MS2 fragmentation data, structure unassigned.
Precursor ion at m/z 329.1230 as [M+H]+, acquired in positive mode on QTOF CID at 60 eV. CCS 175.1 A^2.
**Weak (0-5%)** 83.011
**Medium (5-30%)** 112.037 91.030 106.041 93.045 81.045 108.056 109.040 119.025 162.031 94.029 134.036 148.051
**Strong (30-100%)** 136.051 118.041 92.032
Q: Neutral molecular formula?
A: C14H15F3N4O2
Q: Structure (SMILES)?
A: CCOc1ncccc1-c1noc(C2CN(CC(F)(F)F)C2)n1
